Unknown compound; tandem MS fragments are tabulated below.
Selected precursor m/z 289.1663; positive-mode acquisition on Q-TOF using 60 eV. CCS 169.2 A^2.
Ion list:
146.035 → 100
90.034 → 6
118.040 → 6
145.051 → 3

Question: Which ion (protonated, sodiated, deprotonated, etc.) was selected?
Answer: [M+H]+
Question: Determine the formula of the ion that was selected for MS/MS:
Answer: C15H21N4O2+
Question: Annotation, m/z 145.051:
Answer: C7H5N4+
Question: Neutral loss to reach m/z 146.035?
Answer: C8H17NO
Question: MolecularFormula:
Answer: C15H20N4O2
Question: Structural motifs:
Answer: amide, pyrazole
Question: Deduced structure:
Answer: CC1(C)CC(NC(=O)c2cnn3ncccc23)C(C)(C)O1
